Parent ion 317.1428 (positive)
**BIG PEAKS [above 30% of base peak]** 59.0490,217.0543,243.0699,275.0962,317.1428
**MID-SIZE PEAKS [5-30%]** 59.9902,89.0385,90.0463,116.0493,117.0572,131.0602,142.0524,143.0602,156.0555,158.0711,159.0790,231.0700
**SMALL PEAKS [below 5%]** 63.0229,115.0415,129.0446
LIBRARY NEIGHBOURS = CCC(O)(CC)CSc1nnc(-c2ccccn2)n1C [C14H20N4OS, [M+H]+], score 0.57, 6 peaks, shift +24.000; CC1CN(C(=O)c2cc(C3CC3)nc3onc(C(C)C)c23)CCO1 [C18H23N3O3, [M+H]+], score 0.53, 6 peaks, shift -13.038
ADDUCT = [M+H]+
CANDIDATE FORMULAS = C16H20N4OS (-0.8 ppm), C11H23F2N2O4P (-2.6 ppm), C18H21ClN2O (+4.1 ppm); 22 CHNOPSFCl formulas within 5 ppm
FORMULA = C16H20N4OS
FRAGMENTS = 275.0962 C13H15N4OS+, 243.0699 C12H11N4S+, 217.0543 C10H9N4S+
SMILES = COCCn1c(SC(C)C)nnc1-c1c[nH]c2ccccc12
INSTRUMENT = Orbitrap ID-X, MSn scans merged into one pseudo-MS2
COLLISION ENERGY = NCE 20/40/45/60 merged
